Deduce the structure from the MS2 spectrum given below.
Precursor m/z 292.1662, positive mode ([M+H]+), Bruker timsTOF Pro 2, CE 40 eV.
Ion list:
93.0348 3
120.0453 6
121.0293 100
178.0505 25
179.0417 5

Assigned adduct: [M+H]+. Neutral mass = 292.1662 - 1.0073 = 291.1589 Da.
Tolerance 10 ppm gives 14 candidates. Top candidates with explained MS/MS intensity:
C8H21N9OS -0.2 ppm, 92%
C12H22FN3O4 -1.8 ppm, 96%
C15H21N3O3 +2.2 ppm, 96%
Parsimony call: C15H21N3O3 (+2.2 ppm, RDBE 7) beats C12H22FN3O4, which covers the fragments equally but needs more heteroatom kinds.
What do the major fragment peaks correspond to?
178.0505 C9H8NO3+, loss of C6H14N2
121.0293 C7H5O2+, loss of C8H17N3O
120.0453 C7H6NO+, loss of C8H16N2O2
93.0348 C6H5O+, loss of C9H17N3O2
Rough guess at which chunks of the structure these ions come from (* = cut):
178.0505 *C(=O)c1ccc(OCC(N)=O)cc1
121.0293 *Oc1ccc(C(*)=O)cc1
93.0348 *Oc1ccc(*)cc1
Our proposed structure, CNC1CCCN(C(=O)c2ccc(OCC(N)=O)cc2)C1, matches the formula C15H21N3O3.
